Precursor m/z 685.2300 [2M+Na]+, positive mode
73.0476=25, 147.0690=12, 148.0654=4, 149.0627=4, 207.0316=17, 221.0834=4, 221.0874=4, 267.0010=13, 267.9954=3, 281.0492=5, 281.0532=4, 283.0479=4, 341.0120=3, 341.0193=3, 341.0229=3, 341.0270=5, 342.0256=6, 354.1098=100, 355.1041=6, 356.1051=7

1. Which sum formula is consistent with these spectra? C13H21N3O5S
2. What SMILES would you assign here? COC1CC(c2nc(C)no2)N(S(=O)(=O)CC2CCCO2)C1
3. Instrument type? Bruker timsTOF Pro 2
4. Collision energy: 60 eV
5. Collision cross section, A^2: 241.4
